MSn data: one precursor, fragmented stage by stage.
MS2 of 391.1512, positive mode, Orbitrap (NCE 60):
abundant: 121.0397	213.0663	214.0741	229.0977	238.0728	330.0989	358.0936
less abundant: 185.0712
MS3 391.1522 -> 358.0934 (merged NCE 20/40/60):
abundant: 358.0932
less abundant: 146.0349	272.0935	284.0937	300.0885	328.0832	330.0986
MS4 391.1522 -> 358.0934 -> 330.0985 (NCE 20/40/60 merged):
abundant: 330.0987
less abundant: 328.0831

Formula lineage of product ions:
C20H19N6O3+ -(CH7N)-> C19H12N5O3+ -(CO)-> C18H12N5O2+
Give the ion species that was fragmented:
[M+H]+
Elemental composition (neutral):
C20H18N6O3
How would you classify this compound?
Pyrimidines and pyrimidine derivatives
Canonical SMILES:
COc1ccc(-c2cc3nccn3c(Nc3ncccc3C(N)=O)n2)cc1OC
Identify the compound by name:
BAY 61-3606
